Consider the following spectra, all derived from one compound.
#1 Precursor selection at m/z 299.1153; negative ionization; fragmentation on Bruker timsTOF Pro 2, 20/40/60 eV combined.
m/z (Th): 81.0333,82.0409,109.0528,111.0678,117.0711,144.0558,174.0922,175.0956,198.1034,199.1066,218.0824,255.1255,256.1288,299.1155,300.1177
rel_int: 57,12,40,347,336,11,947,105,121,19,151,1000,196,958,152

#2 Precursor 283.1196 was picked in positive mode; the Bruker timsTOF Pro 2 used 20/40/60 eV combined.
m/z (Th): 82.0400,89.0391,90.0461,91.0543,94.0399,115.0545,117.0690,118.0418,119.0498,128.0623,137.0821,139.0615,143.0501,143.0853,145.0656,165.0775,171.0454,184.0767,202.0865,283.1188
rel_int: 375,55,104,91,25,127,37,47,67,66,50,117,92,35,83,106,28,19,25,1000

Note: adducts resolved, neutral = 300.1226 from 299.1153 as [M-H]-; 300.1229 from 283.1196 as [M+H-H2O]+.
Formula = C15H16N4O3
Fragments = from the [M-H]- precursor, 255.1255 C14H15N4O-; 218.0824 C12H12NO3-; 174.0922 C11H12NO-; 117.0711 C9H9-; 111.0678 C4H7N4-
Smiles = CN(Cc1nnc[nH]1)C(=O)C1(C)Cc2ccccc2C(=O)O1
